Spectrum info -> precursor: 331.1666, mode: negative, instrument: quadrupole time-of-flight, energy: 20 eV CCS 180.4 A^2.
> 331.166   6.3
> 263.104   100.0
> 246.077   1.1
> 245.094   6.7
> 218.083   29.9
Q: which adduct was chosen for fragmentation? [M-H]-. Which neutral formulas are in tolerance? C18H24N2O4 (+0.8 ppm), C21H23F3 (-3.9 ppm), C15H28N2O4S (-9.3 ppm); 35 CHNOPSFCl formulas within 10 ppm. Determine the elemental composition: C18H24N2O4. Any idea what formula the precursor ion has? C18H23N2O4-. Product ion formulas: 263.104 C13H15N2O4-; 245.094 C13H13N2O3-; 218.083 C12H12NO3-. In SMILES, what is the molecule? C1N(C(=O)c2cccc(OCC=C(C)C)c2)CCCC1(O)C(N)=O.
